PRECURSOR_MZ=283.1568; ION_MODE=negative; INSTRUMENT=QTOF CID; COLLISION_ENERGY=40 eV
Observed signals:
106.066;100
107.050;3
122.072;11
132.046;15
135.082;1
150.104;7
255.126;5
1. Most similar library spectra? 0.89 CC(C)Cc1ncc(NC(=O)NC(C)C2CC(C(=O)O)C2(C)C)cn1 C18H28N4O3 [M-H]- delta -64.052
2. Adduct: [M-H]-
3. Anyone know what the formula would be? C16H20N4O
4. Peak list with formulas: 132.046 C8H6NO-, 122.072 C6H8N3-, 106.066 C7H8N-
5. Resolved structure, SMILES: Cc1ccc(CC(=O)Nc2cc(C3CCC3)nn2C)cn1
